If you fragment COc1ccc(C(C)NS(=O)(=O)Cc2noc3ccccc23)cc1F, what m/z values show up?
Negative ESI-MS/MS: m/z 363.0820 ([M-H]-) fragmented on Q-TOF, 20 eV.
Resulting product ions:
106.0423|4
118.0301|5
241.0667|7
271.1136|18
272.1114|5
299.1198|100
315.1144|7
363.0812|41
Ion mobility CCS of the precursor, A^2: 179.2
